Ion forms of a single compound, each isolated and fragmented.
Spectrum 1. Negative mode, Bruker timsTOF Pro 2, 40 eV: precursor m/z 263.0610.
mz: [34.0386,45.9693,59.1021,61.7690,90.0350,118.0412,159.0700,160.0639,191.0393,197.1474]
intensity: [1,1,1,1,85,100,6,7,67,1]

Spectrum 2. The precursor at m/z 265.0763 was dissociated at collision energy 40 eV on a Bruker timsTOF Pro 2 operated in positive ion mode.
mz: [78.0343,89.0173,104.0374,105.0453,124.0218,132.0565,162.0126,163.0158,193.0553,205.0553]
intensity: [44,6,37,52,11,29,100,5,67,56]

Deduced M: 264.0683 from 263.0610 as [M-H]-, 264.0690 from 265.0763 as [M+H]+.
FORMULA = C11H12N4O2S
FRAGMENTS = from the [M-H]- precursor, 191.0393 C8H7N4S-
SMILES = CN(CCC(=O)O)c1nnc(-c2ccccn2)s1
